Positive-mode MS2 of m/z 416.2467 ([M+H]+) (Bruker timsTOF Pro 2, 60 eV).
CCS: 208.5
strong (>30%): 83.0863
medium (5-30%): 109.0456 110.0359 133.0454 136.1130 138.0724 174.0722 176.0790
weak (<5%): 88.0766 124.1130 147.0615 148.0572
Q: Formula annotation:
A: C22H30FN5O2
Q: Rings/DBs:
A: 10
Q: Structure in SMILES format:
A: Cc1c(C(=O)NCC(c2cccc(F)c2)N2CCOCC2)nnn1CC1CCCC1
